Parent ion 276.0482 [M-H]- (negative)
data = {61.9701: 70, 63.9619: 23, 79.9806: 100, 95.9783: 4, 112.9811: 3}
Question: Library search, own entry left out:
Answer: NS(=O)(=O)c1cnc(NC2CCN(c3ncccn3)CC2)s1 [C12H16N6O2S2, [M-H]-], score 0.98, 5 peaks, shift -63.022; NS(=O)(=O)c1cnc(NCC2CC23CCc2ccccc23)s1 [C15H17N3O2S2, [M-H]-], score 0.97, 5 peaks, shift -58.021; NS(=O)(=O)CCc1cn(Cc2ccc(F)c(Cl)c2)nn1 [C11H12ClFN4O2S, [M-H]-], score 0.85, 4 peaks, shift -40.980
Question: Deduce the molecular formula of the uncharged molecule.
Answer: C9H15N3O3S2
Question: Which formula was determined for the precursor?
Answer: C9H14N3O3S2-
Question: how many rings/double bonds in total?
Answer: 4
Question: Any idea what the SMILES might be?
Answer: NS(=O)(=O)c1cnc(NC2CCCC(O)C2)s1
Question: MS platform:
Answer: Orbitrap ID-X
Question: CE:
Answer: NCE 60%
